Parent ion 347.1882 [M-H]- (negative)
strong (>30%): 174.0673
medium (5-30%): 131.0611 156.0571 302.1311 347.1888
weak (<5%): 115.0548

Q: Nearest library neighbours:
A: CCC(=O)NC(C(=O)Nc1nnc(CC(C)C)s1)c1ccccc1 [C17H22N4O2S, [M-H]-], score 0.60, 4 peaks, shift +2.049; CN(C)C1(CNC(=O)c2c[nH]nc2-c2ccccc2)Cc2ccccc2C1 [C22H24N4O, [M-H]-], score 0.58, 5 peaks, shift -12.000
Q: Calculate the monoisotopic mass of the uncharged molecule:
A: 348.1950
Q: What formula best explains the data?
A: C21H24N4O
Q: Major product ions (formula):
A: 302.1311 C19H16N3O-; 174.0673 C9H8N3O-; 156.0571 C9H6N3-; 131.0611 C8H7N2-; 115.0548 C9H7-
Q: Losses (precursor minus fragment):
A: C2H7N (dimethylamine or ethylamine) to 302.1311
Q: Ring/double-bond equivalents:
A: 12
Q: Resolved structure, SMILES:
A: Cc1nc2c(C(=O)NCC3(N(C)C)Cc4ccccc4C3)cccc2[nH]1
Q: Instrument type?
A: Bruker timsTOF Pro 2
Q: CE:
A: 40 eV
Q: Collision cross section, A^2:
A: 187.2
